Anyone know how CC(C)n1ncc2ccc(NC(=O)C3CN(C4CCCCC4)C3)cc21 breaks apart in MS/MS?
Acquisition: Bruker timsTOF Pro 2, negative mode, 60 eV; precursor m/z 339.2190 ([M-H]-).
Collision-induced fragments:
131.049 / 51
156.057 / 6 C9H6N3-
157.065 / 4
158.036 / 100 C8H4N3O-
174.104 / 21 C10H12N3-
184.053 / 36 C10H6N3O-
186.067 / 8 C10H8N3O-
228.115 / 10 C13H14N3O-
Ion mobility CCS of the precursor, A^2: 200.2
